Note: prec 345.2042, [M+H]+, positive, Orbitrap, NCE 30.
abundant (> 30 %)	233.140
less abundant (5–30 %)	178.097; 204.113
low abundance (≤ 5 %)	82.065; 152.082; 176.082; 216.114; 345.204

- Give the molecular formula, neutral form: C17H24N6O2
- What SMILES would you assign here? CC(C)c1noc(CN2CCN(c3nc(C4CC4)cc(=O)[nH]3)CC2)n1
- Name: 6-cyclopropyl-2-(4-{[3-(propan-2-yl)-1,2,4-oxadiazol-5-yl]methyl}piperazin-1-yl)-3,4-dihydropyrimidin-4-one
